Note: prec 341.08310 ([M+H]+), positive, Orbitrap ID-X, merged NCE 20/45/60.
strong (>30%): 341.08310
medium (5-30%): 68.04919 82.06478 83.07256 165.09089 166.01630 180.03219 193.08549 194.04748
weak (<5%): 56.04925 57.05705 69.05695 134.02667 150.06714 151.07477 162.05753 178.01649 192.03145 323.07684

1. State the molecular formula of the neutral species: C14H17ClN4O2S
2. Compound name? 5-chloro-6-[4-(cyclopropanesulfonyl)-1,4-diazepan-1-yl]pyridine-3-carbonitrile
3. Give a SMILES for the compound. N#Cc1cnc(N2CCCN(S(=O)(=O)C3CC3)CC2)c(Cl)c1
